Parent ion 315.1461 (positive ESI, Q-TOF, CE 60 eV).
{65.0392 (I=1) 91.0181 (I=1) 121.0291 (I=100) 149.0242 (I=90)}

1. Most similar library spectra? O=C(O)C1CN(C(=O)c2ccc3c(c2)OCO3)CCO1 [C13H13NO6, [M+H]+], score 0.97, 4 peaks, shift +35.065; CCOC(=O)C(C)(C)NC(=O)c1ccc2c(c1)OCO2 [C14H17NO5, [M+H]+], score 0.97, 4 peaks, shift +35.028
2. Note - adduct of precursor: [M+H]+
3. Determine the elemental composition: C16H18N4O3
4. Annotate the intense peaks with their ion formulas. 149.0242 C8H5O3+; 121.0291 C7H5O2+
5. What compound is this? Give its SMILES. n1[nH]c(C)nc1C1CCCCN1C(=O)c1ccc2c(c1)OCO2
